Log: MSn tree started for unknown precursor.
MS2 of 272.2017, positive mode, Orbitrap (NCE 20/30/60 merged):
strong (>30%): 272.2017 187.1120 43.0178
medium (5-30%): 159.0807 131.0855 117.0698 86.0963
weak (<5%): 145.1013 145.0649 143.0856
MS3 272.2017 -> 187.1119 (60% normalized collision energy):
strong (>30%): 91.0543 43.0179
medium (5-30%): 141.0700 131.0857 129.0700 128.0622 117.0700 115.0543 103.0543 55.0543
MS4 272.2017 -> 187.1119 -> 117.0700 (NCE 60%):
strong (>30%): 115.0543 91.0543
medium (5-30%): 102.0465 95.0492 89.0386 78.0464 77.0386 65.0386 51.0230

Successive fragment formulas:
C18H26NO+ -(C5H11N)-> C13H15O+ -(C4H6O)-> C9H9+
adduct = [M+H]+
formula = C18H25NO
name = Nepinalone
smiles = c1ccc2c(c1)C(C)(CCN1CCCCC1)C(=O)CC2
